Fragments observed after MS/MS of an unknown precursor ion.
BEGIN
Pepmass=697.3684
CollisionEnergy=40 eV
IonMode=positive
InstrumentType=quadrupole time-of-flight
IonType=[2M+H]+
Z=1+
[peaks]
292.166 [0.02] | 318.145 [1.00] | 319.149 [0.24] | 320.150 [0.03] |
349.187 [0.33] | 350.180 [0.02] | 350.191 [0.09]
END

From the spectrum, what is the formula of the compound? C17H24N4O4. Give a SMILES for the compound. CNC(=O)NC(=O)CNc1cccc(C(=O)N2CCC(CO)CC2)c1.
